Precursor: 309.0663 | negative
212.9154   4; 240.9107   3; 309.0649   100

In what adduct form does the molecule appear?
[M-H]-
Possible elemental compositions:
C12H14N4O4S (0.0 ppm), C10H16FN2O6P (+1.9 ppm), C13H7FN8O (+2.9 ppm); 32 CHNOPSFCl formulas within 5 ppm
What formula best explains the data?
C12H14N4O4S
Which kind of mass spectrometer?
Orbitrap ID-X
Which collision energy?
NCE 20%
